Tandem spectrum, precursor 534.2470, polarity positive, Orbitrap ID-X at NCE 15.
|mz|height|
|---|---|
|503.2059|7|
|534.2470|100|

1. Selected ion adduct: [M+H]+
2. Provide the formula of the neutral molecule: C30H30F3N5O
3. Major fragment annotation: 503.2059 C29H26F3N4O+
4. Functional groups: amide; secondary amine; aniline nitrogen; benzene ring; piperazine; pyrazole; trifluoromethyl
5. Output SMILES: CNC(=O)CCc1cc(-c2ccc(-c3ccc(C(F)(F)F)cc3)cc2)nn1-c1ccc(N2CCNCC2)cc1
6. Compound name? ILK-IN-2
